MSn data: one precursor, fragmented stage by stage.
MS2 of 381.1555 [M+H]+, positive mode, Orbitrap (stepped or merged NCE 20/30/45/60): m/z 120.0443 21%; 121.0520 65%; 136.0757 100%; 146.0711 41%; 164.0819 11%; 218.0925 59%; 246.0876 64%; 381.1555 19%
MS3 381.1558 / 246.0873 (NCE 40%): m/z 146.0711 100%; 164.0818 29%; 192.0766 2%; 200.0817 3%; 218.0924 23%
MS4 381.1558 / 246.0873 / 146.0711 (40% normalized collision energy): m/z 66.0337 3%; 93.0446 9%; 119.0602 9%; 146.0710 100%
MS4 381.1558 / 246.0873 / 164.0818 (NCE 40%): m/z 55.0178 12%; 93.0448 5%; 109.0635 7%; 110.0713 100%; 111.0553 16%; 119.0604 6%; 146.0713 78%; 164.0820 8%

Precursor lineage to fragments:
C20H21N4O4+, minus C8H9NO gives C12H12N3O3+, minus C4H4O3 gives C8H8N3+
C20H21N4O4+, minus C8H9NO gives C12H12N3O3+, minus C4H2O2 gives C8H10N3O+
Question: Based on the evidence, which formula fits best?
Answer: C20H20N4O4
Question: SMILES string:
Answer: COc1ccccc1N1CC(C(=O)N2CCC(=O)Nc3ccncc32)CC1=O
